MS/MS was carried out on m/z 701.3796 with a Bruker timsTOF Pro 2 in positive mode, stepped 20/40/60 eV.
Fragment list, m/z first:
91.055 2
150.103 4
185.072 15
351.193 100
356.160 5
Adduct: [2M+H]+
Formula: C19H22N6O
Smiles: O=C(NCc1nnc2n1CCCCC2)c1cnn(Cc2ccccc2)c1
